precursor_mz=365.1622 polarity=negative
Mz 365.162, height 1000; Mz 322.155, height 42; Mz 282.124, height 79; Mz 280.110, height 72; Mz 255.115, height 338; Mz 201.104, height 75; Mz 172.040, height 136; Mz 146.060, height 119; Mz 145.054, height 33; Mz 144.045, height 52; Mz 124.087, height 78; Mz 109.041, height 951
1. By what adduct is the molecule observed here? [M-H]-
2. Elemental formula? C20H22N4O3
3. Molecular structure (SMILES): O=C1Cc2ccc(CC(=O)N3CCCC(c4noc(C5CC5)n4)C3)cc2N1
4. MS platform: Bruker timsTOF Pro 2
5. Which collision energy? stepped 20/40/60 eV
6. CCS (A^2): 183.7
